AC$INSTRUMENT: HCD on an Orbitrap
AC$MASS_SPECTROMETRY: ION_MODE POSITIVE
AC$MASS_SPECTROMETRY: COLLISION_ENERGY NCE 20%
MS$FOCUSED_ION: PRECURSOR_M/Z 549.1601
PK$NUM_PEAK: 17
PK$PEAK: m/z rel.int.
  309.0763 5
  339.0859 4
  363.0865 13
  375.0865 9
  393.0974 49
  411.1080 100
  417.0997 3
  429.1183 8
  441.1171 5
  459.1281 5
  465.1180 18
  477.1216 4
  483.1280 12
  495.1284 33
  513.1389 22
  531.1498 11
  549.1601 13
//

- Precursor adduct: [M+H]+
- What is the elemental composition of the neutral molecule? C26H28O13
- Likely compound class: Flavonoid glycosides
- What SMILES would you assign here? O=c1cc(-c2ccccc2)oc2c(C3OCC(O)C(O)C3O)c(O)c(C3OC(CO)C(O)C(O)C3O)c(O)c12
- Which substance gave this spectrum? Chrysin 6-C-glucoside 8-C-arabinoside
